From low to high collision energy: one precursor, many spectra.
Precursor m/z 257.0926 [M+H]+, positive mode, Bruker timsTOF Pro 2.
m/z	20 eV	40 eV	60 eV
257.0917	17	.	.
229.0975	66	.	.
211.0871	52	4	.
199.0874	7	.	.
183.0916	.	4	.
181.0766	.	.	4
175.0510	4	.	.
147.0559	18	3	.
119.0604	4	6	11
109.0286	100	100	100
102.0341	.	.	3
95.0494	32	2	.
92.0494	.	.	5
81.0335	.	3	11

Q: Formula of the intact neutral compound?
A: C14H12N2O3
Q: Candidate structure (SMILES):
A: Cc1ccoc1C(=O)N1CC(=O)Nc2ccccc21
